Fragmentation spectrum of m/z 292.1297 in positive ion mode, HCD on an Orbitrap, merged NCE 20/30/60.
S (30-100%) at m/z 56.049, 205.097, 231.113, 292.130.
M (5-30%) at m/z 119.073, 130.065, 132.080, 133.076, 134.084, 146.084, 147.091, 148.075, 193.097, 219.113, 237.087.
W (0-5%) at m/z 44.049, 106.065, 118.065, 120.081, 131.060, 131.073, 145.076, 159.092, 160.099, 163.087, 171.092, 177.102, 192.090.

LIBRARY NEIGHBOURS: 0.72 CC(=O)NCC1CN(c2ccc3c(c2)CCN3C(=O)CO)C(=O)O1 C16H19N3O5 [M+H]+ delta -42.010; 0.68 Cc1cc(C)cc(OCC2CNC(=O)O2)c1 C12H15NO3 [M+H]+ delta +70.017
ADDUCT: [M+H]+
FORMULA: C14H17N3O4
SMILES: NCC1CN(c2ccc(N3CCOCC3=O)cc2)C(=O)O1
